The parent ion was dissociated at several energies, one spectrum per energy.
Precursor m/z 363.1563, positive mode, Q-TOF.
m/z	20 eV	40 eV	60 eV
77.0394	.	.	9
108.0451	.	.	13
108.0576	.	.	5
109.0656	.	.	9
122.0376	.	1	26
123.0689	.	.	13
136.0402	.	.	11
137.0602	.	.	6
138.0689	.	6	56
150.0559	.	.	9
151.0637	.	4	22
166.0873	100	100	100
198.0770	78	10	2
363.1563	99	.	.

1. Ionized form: [M+H]+
2. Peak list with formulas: 198.0770 C9H12NO4+; 166.0873 C9H12NO2+; 151.0637 C8H9NO2+; 138.0689 C8H10O2+; 136.0402 C7H6NO2+; 123.0689 C7H9NO+; 122.0376 C7H6O2+; 108.0451 C6H6NO+
3. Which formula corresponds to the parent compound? C18H22N2O6
4. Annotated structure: C1CN(C(=O)C2CC(=O)N(c3cc(OC)cc(OC)c3)C2)CC1C(=O)O
